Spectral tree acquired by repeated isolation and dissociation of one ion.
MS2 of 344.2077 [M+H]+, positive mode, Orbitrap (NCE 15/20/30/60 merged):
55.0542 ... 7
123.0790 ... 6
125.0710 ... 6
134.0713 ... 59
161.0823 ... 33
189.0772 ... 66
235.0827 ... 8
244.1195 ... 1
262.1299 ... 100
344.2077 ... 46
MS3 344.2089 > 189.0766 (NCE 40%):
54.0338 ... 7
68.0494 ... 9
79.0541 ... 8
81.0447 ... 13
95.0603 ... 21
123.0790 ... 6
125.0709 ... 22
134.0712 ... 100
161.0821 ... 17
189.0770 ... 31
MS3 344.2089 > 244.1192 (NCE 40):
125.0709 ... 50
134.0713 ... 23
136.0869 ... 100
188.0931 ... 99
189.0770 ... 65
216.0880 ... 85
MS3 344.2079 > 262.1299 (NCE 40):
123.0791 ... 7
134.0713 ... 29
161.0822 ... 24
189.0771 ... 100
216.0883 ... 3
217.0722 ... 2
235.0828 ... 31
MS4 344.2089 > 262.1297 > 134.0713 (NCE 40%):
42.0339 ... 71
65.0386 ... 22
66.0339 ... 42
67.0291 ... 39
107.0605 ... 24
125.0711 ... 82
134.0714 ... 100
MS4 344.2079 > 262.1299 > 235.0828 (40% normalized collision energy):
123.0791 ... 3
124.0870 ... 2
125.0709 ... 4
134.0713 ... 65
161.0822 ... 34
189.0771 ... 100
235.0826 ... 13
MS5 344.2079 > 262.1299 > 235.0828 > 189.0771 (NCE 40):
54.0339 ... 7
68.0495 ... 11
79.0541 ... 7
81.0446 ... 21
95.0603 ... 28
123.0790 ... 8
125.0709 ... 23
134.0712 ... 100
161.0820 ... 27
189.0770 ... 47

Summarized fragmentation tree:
C18H26N5O2+ -(C9H17NO)-> C9H9N4O+
C18H26N5O2+ -(C6H12O)-> C12H14N5O+
C18H26N5O2+ -(C6H10)-> C12H16N5O2+ -(C5H8N2O2)-> C7H8N3+
Neutral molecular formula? C18H25N5O2. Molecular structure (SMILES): CCN(C(=O)c1cc(=O)n(-c2nc(C)cc(C)n2)[nH]1)C1CCCCC1.
